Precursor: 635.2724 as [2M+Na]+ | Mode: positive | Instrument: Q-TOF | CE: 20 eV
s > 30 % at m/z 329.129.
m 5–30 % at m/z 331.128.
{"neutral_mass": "306.1402", "formula": "C16H22N2O2S", "precursor_ion": "C32H44N4NaO4S2+", "rdbe": "7"}
